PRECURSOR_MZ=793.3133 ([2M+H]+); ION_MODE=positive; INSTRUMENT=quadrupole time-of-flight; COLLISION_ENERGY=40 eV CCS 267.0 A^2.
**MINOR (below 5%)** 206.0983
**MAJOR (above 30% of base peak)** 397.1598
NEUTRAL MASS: 396.1519
FORMULA: C19H25FN2O4S
